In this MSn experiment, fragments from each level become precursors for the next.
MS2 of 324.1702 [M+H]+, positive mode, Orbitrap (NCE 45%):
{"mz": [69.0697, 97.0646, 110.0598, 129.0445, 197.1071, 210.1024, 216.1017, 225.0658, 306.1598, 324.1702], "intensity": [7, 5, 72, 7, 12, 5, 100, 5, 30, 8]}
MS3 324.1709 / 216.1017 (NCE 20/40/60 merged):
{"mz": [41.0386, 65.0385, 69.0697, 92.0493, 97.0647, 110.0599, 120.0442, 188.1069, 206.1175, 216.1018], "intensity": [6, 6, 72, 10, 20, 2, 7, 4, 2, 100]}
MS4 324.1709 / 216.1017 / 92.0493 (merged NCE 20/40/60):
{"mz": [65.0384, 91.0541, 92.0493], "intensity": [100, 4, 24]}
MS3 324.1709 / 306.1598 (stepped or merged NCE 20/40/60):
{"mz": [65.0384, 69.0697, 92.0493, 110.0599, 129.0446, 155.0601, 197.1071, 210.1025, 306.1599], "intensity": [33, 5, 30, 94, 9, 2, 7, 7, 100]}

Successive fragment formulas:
C19H22N3O2+, minus C6H8N2 gives C13H14NO2+, minus C7H8O2 gives C6H6N+
C19H22N3O2+, minus H2O gives C19H20N3O+
{"formula": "C19H21N3O2", "smiles": "Cc1ccnc(NC(=O)c2cccc(NC(=O)C3CCCC3)c2)c1"}
